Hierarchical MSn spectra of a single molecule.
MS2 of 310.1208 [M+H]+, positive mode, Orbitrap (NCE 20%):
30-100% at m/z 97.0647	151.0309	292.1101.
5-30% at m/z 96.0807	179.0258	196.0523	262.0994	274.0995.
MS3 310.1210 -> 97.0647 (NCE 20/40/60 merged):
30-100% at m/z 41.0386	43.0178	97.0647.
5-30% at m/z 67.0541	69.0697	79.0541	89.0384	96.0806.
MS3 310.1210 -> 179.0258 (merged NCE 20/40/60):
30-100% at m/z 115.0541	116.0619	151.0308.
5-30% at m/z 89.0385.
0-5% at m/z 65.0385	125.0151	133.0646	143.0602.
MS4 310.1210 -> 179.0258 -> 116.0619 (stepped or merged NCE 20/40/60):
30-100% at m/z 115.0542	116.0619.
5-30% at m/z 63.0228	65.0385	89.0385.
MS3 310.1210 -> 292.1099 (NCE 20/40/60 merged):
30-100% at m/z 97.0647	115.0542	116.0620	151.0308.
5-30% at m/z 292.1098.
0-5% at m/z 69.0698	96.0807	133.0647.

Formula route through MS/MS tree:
C16H21ClNO3+ -(C10H12ClNO2)-> C6H9O+
C16H21ClNO3+ -(C6H13NO2)-> C10H8ClO+ -(CClO)-> C9H8+
C16H21ClNO3+ -(H2O)-> C16H19ClNO2+
Formula	C16H20ClNO3
Smiles	O=C(NCC1(O)CCOCC1)C1(c2ccc(Cl)cc2)CC1
